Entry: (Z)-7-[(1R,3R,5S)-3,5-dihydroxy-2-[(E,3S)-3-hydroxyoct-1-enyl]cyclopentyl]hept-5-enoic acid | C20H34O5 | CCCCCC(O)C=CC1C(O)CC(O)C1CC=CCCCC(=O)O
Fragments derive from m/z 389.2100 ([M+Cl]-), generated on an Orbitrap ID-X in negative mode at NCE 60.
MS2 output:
193.1222:100 83.0496:72 59.0133:70 165.1272:58 41.0028:42 193.1582:33 43.0184:32 247.2047:31 181.1230:27 71.0132:25 171.1014:21 99.0807:21 113.0967:20 97.0650:19 111.0808:19 69.0339:19
